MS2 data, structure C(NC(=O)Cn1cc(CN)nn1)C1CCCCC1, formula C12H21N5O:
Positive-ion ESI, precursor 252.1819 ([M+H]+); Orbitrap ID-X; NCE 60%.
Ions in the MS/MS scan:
41.038 / 4% (C3H5+)
44.049 / 28% (C2H6N+)
54.034 / 2% (C3H4N+)
55.054 / 100% (C4H7+)
58.028 / 7% (C2H4NO+)
60.044 / 3% (C2H6NO+)
67.054 / 11% (C5H7+)
68.049 / 17% (C4H6N+)
69.070 / 8% (C5H9+)
72.044 / 5% (C3H6NO+)
95.085 / 10% (C7H11+)
97.101 / 15% (C7H13+)
